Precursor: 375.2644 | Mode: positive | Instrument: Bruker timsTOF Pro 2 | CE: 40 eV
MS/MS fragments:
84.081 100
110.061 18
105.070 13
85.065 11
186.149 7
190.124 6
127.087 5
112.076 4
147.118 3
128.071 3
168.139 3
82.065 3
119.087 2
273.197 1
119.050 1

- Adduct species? [M+H]+
- From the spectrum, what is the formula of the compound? C22H34N2O3
- Which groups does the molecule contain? urea; benzene ring; piperidine
- Proposed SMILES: Cc1ccc(C(C)(C)CNC(=O)N2CCC(OCC3CCCO3)CC2)cc1
- Molecule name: N-[2-methyl-2-(4-methylphenyl)propyl]-4-[(oxolan-2-yl)methoxy]piperidine-1-carboxamide
